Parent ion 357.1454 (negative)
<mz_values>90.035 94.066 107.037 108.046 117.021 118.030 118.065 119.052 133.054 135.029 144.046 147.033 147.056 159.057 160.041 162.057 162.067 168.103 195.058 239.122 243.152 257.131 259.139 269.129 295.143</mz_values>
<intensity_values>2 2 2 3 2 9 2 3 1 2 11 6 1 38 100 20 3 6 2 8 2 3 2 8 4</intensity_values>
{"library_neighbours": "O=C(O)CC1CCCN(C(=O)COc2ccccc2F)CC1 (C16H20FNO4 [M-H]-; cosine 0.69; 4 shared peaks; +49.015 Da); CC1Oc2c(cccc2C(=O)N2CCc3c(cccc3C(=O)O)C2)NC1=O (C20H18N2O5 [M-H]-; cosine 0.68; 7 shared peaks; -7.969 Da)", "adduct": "[M-H]-", "candidate_formulas": "C19H22N2O5 (-0.5 ppm), C11H24ClFN6O4 (-1.3 ppm), C18H23N4O2P (-8.9 ppm); 75 CHNOPSFCl formulas within 10 ppm", "formula": "C19H22N2O5", "smiles": "CC1Oc2c(cccc2C(=O)N2C(C(=O)O)CC3CCCCC32)NC1=O", "instrument": "Bruker timsTOF Pro 2", "collision_energy": "60 eV", "ccs": "191.7"}
